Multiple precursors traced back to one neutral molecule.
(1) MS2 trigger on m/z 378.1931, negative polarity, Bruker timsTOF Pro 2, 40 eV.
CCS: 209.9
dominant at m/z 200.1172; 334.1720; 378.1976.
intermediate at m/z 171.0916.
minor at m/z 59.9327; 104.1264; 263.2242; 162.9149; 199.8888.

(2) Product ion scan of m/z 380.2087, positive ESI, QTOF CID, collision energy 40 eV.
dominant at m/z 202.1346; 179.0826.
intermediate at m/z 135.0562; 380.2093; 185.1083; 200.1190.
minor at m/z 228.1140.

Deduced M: 379.2004 from 378.1931 as [M-H]-, 379.2014 from 380.2087 as [M+H]+.
Formula: C21H25N5O2
Fragments: from the [M+H]+ precursor, 202.1346 C12H16N3+; 200.1190 C12H14N3+; 185.1083 C12H13N2+; 179.0826 C9H11N2O2+; 135.0562 C7H7N2O+
Smiles: CC1Cc2c(C(=O)N3CCC(c4nc5ccccc5[nH]4)CC3)n[nH]c2C(C)O1
